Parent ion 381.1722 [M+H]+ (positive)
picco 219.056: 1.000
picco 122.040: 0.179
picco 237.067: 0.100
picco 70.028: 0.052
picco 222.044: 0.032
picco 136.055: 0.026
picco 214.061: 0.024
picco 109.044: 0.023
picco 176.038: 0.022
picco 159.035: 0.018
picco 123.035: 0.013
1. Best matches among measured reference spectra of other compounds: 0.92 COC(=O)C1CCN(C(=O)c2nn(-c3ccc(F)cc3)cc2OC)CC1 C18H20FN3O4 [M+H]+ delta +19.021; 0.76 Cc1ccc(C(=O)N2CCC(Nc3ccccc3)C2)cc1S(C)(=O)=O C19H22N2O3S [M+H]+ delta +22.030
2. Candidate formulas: C21H21FN4O2 (+0.2 ppm), C13H22F6N4O2 (+0.6 ppm), C16H22ClFN8 (+2.4 ppm), C11H27F2N4O6P (+3.4 ppm); 48 CHNOPSFCl formulas within 5 ppm
3. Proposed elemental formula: C21H21FN4O2
4. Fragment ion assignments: 219.056 C11H8FN2O2+; 70.028 C3H4NO+
5. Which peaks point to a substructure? 109.044 = fluorobenzyl
6. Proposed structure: c1cc(-n2cc(OC)c(C(=O)N3CCN(c4ccccc4)CC3)n2)ccc1F
7. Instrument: Orbitrap ID-X
8. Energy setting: NCE 60
